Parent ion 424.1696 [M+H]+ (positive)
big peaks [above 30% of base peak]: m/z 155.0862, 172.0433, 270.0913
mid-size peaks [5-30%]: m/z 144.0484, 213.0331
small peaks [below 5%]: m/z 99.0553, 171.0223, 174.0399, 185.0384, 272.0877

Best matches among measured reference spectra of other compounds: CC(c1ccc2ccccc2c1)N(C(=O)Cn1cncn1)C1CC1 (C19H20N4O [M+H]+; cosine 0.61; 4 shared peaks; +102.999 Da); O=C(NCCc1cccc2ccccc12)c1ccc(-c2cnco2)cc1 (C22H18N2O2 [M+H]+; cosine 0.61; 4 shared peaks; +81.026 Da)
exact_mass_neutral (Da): 423.1617
Candidate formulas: C16H25N9OS2 (-0.1 ppm), C23H25N3O3S (+1.6 ppm), C13H20F3N9O4 (+7.8 ppm); 159 CHNOPSFCl formulas within 10 ppm
Molecular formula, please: C23H25N3O3S
SMILES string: Cc1cc(NC(=O)CSCC(=O)N(C2CC2)C(C)c2cccc3ccccc23)no1
Instrument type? Bruker timsTOF Pro 2
CE: 20 eV
CCS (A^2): 195.1
